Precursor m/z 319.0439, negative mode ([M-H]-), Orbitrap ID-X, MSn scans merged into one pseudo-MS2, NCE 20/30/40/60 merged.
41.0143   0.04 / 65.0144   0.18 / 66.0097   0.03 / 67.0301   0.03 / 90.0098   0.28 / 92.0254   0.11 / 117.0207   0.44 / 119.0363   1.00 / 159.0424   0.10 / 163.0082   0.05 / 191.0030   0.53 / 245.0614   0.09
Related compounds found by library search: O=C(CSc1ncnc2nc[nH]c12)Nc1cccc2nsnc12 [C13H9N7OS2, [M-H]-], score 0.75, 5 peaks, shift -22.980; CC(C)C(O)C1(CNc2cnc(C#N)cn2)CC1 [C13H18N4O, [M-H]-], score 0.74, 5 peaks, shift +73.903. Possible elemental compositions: C11H14ClFN4O2S (+0.5 ppm), C12H12N6OS2 (-0.7 ppm), C19H12O3S (+1.4 ppm), C13H18Cl2N2OS (-1.6 ppm), C9H13N4O7P (-3.2 ppm); 46 CHNOPSFCl formulas within 5 ppm. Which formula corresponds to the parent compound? C12H12N6OS2. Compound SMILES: Cc1nc(NC(=O)CSc2ncnc3nc[nH]c23)sc1C.
